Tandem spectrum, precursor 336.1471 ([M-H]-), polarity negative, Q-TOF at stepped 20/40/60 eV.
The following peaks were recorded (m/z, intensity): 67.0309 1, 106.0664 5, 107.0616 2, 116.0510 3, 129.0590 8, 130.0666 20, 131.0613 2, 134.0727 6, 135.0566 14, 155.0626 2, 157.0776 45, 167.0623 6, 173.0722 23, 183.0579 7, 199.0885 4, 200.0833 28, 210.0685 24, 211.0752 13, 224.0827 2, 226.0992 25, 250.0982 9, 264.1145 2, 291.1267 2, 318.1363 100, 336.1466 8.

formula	C18H19N5O2
smiles	Cc1ccccc1-n1cc(C(=O)NC2CC(O)C2n2cccn2)cn1
